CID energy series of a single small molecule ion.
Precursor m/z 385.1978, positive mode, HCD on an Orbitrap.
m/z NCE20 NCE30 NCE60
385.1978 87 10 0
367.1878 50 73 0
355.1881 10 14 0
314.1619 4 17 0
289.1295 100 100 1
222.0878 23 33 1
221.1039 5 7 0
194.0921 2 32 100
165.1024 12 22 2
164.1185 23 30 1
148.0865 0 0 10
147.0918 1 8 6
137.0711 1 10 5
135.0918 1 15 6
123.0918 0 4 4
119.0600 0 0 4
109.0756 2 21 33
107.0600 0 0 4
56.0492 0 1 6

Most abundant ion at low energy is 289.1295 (C14H17N4O3+); at high energy it is 194.0921 (C9H12N3O2+).
adduct: [M+H]+
fragments: 367.1878 C19H23N6O2+, 355.1881 C18H23N6O2+, 314.1619 C16H20N5O2+, 289.1295 C14H17N4O3+, 194.0921 C9H12N3O2+, 165.1024 C9H13N2O+, 164.1185 C9H14N3+, 137.0711 C7H9N2O+
formula: C19H24N6O3
smiles: Cc1c(C2OCCC2NC(=O)c2cc(N3CCNC(=O)C3)ccn2)cnn1C
